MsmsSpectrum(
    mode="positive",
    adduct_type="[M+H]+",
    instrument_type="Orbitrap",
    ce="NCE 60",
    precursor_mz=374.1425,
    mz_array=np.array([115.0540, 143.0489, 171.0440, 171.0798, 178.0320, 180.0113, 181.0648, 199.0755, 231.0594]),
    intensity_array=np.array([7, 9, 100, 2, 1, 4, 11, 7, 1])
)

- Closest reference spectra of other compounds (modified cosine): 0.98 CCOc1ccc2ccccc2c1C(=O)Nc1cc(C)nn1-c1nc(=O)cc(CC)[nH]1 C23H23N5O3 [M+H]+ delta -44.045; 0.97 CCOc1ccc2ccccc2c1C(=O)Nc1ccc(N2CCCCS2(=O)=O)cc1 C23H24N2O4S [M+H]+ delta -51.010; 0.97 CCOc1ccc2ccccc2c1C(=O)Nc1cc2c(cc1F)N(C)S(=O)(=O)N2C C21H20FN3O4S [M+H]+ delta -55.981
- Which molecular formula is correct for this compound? C20H23NO4S
- Key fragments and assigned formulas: 199.0755 C13H11O2+, 181.0648 C13H9O+, 171.0440 C11H7O2+, 143.0489 C10H7O+, 115.0540 C9H7+
- Which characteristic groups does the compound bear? ester; amide; methoxy; thioether; benzene ring; pyrrolidine
- Please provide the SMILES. CCOc1ccc2ccccc2c1C(=O)N1CCC(SCC(=O)OC)C1
